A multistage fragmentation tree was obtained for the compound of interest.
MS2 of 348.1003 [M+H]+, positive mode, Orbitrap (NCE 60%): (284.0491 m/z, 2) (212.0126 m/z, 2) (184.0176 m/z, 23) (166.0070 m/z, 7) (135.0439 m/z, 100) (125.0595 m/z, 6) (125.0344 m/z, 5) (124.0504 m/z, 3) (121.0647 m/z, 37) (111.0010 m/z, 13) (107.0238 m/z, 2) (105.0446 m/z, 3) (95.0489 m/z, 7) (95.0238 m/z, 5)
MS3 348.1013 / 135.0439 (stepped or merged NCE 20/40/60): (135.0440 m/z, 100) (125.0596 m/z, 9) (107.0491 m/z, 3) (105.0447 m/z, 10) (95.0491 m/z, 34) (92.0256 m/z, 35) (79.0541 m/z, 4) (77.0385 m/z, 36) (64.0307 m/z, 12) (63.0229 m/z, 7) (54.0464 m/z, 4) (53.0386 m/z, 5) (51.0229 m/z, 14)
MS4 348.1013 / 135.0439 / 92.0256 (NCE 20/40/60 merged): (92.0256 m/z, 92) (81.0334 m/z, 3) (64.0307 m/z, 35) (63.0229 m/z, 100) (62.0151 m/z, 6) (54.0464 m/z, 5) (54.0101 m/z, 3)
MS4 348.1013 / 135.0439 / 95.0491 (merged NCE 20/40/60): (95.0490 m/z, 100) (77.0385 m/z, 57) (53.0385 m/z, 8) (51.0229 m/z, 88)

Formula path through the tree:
C16H18N3O4S+, minus C8H11N3O2S gives C8H7O2+, minus C2H3O gives C6H4O+
C16H18N3O4S+, minus C8H11N3O2S gives C8H7O2+, minus C2O gives C6H7O+
Suggest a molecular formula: C16H17N3O4S. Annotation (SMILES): CCOC(=O)c1cnc(SCC(=O)c2ccc(OC)cc2)nc1N.
